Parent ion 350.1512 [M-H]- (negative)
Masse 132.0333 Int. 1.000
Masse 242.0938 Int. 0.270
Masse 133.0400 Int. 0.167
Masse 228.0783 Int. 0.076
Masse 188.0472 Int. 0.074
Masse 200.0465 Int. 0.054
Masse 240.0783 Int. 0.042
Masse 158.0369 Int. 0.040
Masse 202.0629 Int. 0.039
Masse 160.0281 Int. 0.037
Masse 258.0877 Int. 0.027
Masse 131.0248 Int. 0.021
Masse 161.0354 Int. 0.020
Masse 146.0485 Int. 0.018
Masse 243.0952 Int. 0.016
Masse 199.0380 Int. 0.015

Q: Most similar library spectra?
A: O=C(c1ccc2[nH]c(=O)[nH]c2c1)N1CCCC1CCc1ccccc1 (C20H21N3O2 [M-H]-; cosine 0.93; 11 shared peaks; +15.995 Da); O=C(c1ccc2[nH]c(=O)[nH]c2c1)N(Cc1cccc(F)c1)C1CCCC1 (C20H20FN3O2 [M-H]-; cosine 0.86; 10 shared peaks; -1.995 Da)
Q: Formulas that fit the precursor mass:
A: C20H21N3O3 (+0.5 ppm), C9H24ClF2N7O3 (-3.5 ppm), C8H18F5N9O (+8.6 ppm); 53 CHNOPSFCl formulas within 10 ppm
Q: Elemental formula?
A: C20H21N3O3
Q: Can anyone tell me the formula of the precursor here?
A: C20H20N3O3-
Q: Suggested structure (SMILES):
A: C(c1ccccc1)C1(CO)CCCN1C(=O)c1ccc2[nH]c(=O)[nH]c2c1
Q: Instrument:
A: Bruker timsTOF Pro 2
Q: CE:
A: 60 eV
Q: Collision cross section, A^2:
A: 190.3
